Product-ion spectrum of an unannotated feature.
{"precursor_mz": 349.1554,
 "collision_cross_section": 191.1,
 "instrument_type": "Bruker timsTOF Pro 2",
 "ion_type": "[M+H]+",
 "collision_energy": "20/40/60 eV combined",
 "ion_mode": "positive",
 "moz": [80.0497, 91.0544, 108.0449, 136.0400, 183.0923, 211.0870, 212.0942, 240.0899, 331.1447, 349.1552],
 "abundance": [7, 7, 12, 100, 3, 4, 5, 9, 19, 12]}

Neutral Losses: H2O (water) to 331.1447
Formula: C21H20N2O3
Groups: amide, benzene ring, pyridine
Smiles: c1(C)cc(OCc2ccccc2)ccc1NC(=O)c1ccc(C)[nH]c1=O
